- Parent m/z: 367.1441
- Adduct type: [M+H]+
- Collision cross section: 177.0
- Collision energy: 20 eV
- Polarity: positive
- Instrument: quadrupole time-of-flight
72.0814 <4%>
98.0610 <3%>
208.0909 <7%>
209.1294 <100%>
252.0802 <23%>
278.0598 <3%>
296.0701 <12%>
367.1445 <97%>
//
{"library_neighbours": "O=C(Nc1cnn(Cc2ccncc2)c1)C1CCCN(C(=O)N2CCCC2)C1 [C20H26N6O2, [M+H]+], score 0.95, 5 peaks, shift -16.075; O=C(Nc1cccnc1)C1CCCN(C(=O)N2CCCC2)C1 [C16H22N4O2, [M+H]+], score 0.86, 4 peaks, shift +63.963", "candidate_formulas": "C10H21F3N4O7 (+1.6 ppm), C16H22N4O4S (+1.8 ppm), C15H25F2N2O2PS (+7.1 ppm), C13H26N4O4S2 (-7.4 ppm), C14H21F3N4O2S (+8.4 ppm); 93 CHNOPSFCl formulas within 10 ppm", "formula": "C16H22N4O4S", "fragments": "296.0701 C12H14N3O4S+; 252.0802 C11H14N3O2S+; 209.1294 C11H17N2O2+", "neutral_losses": "C4H9N (pyrrolidine) to 296.0701", "smiles": "O=C(O)c1csc(CNC(=O)C2CCCN(C(=O)N3CCCC3)C2)n1"}
